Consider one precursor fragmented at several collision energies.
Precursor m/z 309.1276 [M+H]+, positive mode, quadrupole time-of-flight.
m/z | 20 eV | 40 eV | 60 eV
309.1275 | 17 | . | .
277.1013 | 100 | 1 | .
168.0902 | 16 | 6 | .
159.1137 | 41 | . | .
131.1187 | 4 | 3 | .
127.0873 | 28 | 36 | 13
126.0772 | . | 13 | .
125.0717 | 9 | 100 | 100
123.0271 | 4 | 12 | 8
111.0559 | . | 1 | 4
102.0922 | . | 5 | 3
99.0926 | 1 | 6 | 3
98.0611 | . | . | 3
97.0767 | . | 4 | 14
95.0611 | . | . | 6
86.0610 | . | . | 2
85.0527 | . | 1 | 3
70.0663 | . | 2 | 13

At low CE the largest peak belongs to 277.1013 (C14H17N2O2S+); by high CE, 125.0717 (C6H9N2O+) is largest.
FRAGMENTS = 277.1013 C14H17N2O2S+; 168.0902 C8H12N2O2+; 159.1137 C7H15N2O2+; 127.0873 C6H11N2O+; 125.0717 C6H9N2O+; 123.0271 C7H7S+; 97.0767 C5H9N2+; 70.0663 C4H8N+
FORMULA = C15H20N2O3S
SMILES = COCCN1CCN(C(=O)CSc2ccccc2)CC1=O
